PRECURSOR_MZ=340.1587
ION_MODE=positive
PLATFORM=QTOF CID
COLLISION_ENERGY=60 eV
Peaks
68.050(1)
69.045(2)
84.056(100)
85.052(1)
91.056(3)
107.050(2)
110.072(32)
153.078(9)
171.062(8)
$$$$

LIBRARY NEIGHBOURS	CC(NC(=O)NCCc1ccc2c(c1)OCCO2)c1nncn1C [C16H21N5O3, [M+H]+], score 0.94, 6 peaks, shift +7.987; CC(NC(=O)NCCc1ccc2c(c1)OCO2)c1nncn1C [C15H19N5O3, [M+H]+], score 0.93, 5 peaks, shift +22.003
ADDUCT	[M+H]+
FORMULA	C15H19F2N5O2
SMILES	CC(NC(=O)NCc1cccc(OCC(F)F)c1)c1nncn1C
NAME	1-{[3-(2,2-difluoroethoxy)phenyl]methyl}-3-[1-(4-methyl-4H-1,2,4-triazol-3-yl)ethyl]urea
